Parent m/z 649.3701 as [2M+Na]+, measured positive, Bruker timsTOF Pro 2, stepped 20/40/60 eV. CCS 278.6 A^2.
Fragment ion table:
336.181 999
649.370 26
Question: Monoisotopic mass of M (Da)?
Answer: 313.1903
Question: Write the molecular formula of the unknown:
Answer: C17H23N5O
Question: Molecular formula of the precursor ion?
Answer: C34H46N10NaO2+
